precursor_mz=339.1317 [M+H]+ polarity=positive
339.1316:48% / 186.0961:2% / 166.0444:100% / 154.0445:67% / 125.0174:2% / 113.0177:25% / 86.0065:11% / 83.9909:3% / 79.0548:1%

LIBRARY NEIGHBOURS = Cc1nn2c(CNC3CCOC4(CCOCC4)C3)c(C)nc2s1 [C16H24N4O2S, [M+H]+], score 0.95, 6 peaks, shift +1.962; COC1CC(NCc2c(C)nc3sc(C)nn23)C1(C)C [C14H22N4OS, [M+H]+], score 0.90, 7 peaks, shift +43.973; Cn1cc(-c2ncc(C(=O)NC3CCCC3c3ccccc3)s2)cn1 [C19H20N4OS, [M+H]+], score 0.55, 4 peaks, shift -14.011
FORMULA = C15H22N4OS2
PRECURSOR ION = C15H23N4OS2+
FRAGMENTS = 166.0444 C7H8N3S+; 154.0445 C6H8N3S+
SMILES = Cc1nn2c(CNC3CCOC4(CCSC4)C3)c(C)nc2s1
INSTRUMENT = Bruker timsTOF Pro 2
COLLISION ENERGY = 20/40/60 eV combined
CCS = 172.9
